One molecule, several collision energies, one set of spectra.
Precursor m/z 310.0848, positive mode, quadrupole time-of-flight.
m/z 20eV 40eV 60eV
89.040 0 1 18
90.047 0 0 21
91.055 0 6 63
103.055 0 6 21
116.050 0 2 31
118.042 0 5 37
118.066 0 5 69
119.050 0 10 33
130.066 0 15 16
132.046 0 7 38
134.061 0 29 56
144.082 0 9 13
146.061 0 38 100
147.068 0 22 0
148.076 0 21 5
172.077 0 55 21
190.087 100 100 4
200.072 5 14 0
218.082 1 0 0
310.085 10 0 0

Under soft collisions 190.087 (C11H12NO2+) leads; under hard collisions 146.061 (C9H8NO+) leads.
Precursor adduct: [M+H]+. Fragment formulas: 200.072 C12H10NO2+; 190.087 C11H12NO2+; 172.077 C11H10NO+; 148.076 C9H10NO+; 147.068 C9H9NO+; 146.061 C9H8NO+; 144.082 C10H10N+; 134.061 C8H8NO+. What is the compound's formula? C15H16ClNO4. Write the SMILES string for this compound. C=C(Cl)COC(=O)C(C)(O)CN1Cc2ccccc2C1=O.
